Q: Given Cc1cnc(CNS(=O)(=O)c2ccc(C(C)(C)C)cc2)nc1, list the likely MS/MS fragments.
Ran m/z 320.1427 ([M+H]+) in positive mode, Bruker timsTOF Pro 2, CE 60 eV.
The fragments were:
{77.040 / 0.31, 79.055 / 0.24, 91.055 / 1.00, 93.071 / 0.07, 94.053 / 0.06, 95.061 / 0.27, 103.055 / 0.20, 105.070 / 0.77, 107.061 / 0.08, 115.055 / 0.23, 117.070 / 0.35, 118.078 / 0.17, 122.072 / 0.20, 131.086 / 0.08, 133.102 / 0.06, 152.028 / 0.05}
